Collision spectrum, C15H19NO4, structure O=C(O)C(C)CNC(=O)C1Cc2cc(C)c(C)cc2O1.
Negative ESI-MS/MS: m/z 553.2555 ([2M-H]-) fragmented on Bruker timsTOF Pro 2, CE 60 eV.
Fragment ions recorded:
190.087: 100
276.125: 26
147.081: 16
172.076: 7
102.054: 3
Collision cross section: 223.7
